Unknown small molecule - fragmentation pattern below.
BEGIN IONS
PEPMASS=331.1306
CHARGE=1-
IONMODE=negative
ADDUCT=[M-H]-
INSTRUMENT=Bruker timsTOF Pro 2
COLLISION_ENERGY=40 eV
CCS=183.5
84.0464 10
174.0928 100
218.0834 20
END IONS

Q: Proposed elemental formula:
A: C17H20N2O5
Q: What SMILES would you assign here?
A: C1COCC(C(=O)O)N1C(=O)c1ccc(CN2CCCC2=O)cc1
